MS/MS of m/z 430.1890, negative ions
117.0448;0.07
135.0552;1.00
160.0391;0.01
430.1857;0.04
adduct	[M-H]-
formula	C24H25N5O3
precursor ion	C24H24N5O3-
smiles	N#Cc1ccc(CN2CCC(NC(=O)CC3NC(=O)c4ccccc4NC3=O)CC2)cc1
instrument	Orbitrap ID-X
collision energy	NCE 20
